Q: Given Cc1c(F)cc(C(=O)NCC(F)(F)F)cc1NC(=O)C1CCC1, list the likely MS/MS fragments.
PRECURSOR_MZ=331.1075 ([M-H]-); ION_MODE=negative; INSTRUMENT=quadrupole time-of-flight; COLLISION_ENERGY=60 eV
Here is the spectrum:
124.0563 100 C7H7FN-
133.0457 30
134.0420 4
150.0350 9
176.0517 9 C10H7FNO-
177.0471 19 C9H6FN2O-
178.0670 23 C10H9FNO-
188.0380 5
188.0508 4
189.0463 7
214.0545 5 C12H7FN2O-
215.0612 7
